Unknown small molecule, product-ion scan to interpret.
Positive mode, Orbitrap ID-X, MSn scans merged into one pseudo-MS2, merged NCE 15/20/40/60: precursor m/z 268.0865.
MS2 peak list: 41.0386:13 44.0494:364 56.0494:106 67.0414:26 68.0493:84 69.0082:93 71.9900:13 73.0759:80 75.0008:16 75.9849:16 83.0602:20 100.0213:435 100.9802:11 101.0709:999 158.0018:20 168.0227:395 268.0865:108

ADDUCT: [M+H]+
FRAGMENTS: 168.0227 C6H6N3OS+, 101.0709 C4H9N2O+, 69.0082 C2HN2O+, 56.0494 C3H6N+, 44.0494 C2H6N+
FORMULA: C10H13N5O2S
RDBE: 7
GROUPS: lactam; urea
SMILES: n1c(C2CC2)nsc1NC(=O)NC1CCNC1=O
